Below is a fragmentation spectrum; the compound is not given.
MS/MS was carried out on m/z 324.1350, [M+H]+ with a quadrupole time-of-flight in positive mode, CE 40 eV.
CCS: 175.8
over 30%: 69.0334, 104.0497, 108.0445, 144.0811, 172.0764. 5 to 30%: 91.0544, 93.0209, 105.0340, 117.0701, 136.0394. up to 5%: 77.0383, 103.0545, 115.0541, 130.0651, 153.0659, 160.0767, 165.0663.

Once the [M+H]+ adduct is accounted for, M = 324.1350 - 1.0073 = 323.1277 Da.
Considering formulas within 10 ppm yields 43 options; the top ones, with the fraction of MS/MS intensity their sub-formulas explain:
C15H18FN3O4 -1.3 ppm, 100%
C18H17N3O3 +2.3 ppm, 100%
C13H18ClN7O +4.9 ppm, 100%
C12H18N7O2P +5.5 ppm, 100%
C11H14FN9O2 +7.0 ppm, 100%
Tie-break: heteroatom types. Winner C18H17N3O3 (+2.3 ppm, RDBE 12); runner-up C15H18FN3O4 needs more element kinds.
MS2 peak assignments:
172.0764 C11H10NO+, loss of C7H8N2O2
144.0811 C10H10N+, loss of C8H8N2O3
136.0394 C7H6NO2+, loss of C11H12N2O
108.0445 C6H6NO+, loss of C12H12N2O2
93.0209 C5H3NO+, loss of C13H15N2O2
Solution: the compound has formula C18H17N3O3 and SMILES COc1cccc(C(=O)NCCc2coc(-c3ccccc3)n2)n1.
